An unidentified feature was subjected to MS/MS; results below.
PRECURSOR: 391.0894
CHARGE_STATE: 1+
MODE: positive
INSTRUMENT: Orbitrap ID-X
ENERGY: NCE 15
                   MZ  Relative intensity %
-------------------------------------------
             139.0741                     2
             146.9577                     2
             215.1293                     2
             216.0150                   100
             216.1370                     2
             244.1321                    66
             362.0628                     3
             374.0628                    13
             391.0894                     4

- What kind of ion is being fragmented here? [M+H]+
- Which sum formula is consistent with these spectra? C17H18N4O3S2
- SMILES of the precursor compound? NCc1ccc(-c2noc(C3CCCN3S(=O)(=O)c3cccs3)n2)cc1
